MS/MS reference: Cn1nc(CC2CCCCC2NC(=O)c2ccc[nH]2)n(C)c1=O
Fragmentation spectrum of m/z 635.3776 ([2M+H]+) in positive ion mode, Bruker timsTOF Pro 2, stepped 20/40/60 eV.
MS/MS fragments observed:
	156.104[5]
	208.135[4]
	208.144[15]
	225.171[38]
	318.194[100]
